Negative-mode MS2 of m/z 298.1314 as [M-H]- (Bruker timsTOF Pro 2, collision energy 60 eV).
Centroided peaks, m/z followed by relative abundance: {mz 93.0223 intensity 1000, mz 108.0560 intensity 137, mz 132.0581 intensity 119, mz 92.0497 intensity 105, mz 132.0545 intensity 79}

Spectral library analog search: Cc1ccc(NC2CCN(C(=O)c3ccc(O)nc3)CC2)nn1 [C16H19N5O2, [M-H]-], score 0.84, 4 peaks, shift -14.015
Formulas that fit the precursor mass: C15H17N5O2 (+1.5 ppm), C9H23Cl2N7 (-1.7 ppm), C12H23F2NO3S (+6.7 ppm); 25 CHNOPSFCl formulas within 10 ppm
Top-ranked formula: C15H17N5O2
Name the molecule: 5-[4-(6-methylpyrimidin-4-yl)piperazine-1-carbonyl]-1,2-dihydropyridin-2-one
Structure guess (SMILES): Cc1cc(N2CCN(C(=O)c3ccc(=O)[nH]c3)CC2)ncn1
